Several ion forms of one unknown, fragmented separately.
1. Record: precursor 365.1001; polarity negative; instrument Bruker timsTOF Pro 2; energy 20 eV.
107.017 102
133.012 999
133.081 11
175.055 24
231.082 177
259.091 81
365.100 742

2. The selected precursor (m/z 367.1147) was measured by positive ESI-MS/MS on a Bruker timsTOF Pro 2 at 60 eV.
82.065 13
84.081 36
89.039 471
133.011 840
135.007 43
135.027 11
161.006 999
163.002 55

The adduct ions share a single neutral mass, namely 366.1074 from 365.1001 as [M-H]-, 366.1074 from 367.1147 as [M+H]+.
{"formula": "C17H22N2O3S2", "fragments": "from the [M-H]- precursor, 259.091 C14H15N2OS-; 133.012 C8H5S-; 107.017 C3H7O2S-", "smiles": "CCCS(=O)(=O)N1CCC(NC(=O)c2cc3ccccc3s2)CC1"}
